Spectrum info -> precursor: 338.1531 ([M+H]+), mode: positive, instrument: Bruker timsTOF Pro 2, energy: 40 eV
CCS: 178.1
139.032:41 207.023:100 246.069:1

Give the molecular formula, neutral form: C16H23N3O3S. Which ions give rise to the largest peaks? 207.023 C9H7N2O2S+; 139.032 C6H7N2S+. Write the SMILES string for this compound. CCC(C)C(C)(O)CNC(=O)c1cnc2sc(C)c(C)n2c1=O.
